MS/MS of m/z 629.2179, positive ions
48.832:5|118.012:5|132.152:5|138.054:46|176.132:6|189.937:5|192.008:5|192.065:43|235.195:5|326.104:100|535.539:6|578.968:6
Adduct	[2M+Na]+
Neutral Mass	303.1140
Formula	C13H21NO5S
Fragments	326.104 C13H21NNaO5S+, 138.054 C5H9NNaO2+
Groups	carboxylic acid; amide; sulfone; pyrrolidine
Smiles	C1CCC(S(=O)(=O)CCC(=O)N2CCC(C(=O)O)C2)C1
Instrument	Bruker timsTOF Pro 2
Collision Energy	60 eV
Ccs	270.9
